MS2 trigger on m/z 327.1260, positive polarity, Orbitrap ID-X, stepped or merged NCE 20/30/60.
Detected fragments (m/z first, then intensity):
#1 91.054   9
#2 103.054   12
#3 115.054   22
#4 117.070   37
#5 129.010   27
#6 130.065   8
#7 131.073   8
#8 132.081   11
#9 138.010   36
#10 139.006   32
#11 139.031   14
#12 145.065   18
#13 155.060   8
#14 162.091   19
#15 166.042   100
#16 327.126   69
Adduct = [M+H]+
Fragments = 166.042 C9H9ClN+, 162.091 C10H12NO+, 145.065 C10H9O+, 138.010 C7H5ClN+, 132.081 C9H10N+, 117.070 C9H9+, 115.054 C9H7+, 103.054 C8H7+
Formula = C19H19ClN2O
Smiles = CCC(=NNC(=O)C1CC1c1ccccc1)c1cccc(Cl)c1
